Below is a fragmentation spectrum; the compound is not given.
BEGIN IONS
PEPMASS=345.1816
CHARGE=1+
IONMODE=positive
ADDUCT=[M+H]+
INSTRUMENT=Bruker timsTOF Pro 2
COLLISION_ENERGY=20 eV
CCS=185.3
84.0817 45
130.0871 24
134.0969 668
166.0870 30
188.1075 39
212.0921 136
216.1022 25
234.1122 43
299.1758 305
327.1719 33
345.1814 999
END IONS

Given [M+H]+, one obtains M = 345.1816 - 1.0073 = 344.1743 Da.
Mass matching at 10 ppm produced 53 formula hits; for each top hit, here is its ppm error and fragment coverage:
C12H24N8O2S +0.1 ppm, 100%
C19H24N2O4 +2.1 ppm, 100%
C12H21FN8O3 +6.6 ppm, 100%
Parsimony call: C19H24N2O4 (+2.1 ppm, RDBE 9) beats C12H24N8O2S, which covers the fragments equally but needs more heteroatom kinds.
So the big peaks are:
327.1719 C19H23N2O3+, loss of water (H2O)
299.1758 C18H23N2O2+, loss of formic acid (or H2O + CO) (CH2O2)
212.0921 C10H14NO4+, loss of C9H11N
188.1075 C12H14NO+, loss of C7H11NO3
134.0969 C9H12N+, loss of C10H13NO4
84.0817 C5H10N+, loss of C14H15NO4
What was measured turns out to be Cc1cccc(N2CC(C(=O)NC3(C(=O)O)CCCC3)CC2=O)c1C, i.e. C19H24N2O4.
